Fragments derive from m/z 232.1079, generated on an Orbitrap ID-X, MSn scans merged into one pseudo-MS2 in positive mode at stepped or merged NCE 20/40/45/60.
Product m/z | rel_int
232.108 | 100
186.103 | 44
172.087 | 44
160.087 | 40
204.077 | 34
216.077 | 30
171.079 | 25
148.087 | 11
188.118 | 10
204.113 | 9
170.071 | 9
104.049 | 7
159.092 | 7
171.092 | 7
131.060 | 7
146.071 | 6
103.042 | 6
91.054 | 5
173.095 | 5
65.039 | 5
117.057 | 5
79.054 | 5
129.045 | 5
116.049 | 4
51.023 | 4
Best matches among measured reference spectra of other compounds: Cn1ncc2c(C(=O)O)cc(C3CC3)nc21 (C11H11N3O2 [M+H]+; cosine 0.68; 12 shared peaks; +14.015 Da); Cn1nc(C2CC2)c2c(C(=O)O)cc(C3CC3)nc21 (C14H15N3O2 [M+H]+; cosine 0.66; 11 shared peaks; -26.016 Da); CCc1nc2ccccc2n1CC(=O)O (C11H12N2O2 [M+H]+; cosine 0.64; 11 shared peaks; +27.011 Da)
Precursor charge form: [M+H]+
Identify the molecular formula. C12H13N3O2
Assign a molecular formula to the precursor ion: C12H14N3O2+
Proposed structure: Cc1nn(C)c2nc(C3CC3)cc(C(=O)O)c12
What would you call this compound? 6-cyclopropyl-1,3-dimethyl-1H-pyrazolo[3,4-b]pyridine-4-carboxylic acid
